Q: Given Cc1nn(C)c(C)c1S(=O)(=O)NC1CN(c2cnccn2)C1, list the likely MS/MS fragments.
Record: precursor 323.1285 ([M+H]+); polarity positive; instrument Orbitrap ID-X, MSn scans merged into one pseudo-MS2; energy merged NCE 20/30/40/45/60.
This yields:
# LARGE, above 30% of base peak
52.0181 [C3H2N+] 56.0493 [C3H6N+] 108.0555 [C5H6N3+] 120.0554 [C6H6N3+] 134.0711 [C7H8N3+] 173.0379 [C6H9N2O2S+] 213.0440 [C7H9N4O2S+] 323.1275 [C13H19N6O2S+]
# MEDIUM, 5-30%
51.0229 77.0384 79.0289 [C4H3N2+] 97.0395 105.0332 105.0696 107.0602 [C6H7N2+] 122.0711 [C6H8N3+]
